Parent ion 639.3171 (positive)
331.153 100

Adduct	[2M+Na]+
Formula	C18H20N4O
Fragments	331.153 C18H20N4NaO+
Rdbe	11
Instrument	Bruker timsTOF Pro 2
Collision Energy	20 eV
Ccs	248.5
